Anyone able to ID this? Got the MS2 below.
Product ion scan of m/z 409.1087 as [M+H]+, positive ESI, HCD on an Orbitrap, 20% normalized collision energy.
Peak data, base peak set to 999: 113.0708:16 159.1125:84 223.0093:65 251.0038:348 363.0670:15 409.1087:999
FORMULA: C18H21ClN4O3S
SMILES: CCOC(=O)N1CCN(C(=O)Cc2csc(Nc3cccc(Cl)c3)n2)CC1
